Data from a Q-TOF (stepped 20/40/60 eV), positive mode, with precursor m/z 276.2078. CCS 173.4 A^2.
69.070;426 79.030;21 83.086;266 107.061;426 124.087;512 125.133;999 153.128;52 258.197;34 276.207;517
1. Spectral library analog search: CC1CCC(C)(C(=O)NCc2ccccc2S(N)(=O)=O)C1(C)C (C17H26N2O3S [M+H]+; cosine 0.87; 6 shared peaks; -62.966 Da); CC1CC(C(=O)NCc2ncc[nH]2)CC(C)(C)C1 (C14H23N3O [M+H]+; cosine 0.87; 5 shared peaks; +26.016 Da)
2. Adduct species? [M+H]+
3. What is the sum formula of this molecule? C16H25N3O
4. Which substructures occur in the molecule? amide
5. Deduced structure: CC1CC(C(=O)NC(C)c2cnccn2)CC(C)(C)C1
6. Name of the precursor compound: 3,3,5-trimethyl-N-[(1S)-1-(pyrazin-2-yl)ethyl]cyclohexane-1-carboxamide
